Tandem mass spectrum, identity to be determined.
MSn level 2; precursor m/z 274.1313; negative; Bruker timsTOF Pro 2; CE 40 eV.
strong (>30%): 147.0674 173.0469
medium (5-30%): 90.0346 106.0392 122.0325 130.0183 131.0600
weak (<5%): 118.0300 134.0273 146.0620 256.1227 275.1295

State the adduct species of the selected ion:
[M-H]-
Formula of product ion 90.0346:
C6H4N-
What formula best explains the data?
C13H17N5O2
Total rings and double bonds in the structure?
8
Please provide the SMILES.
C1(O)CCCN(C(=O)Nc2ccc3nc(C)nn3c2)C1
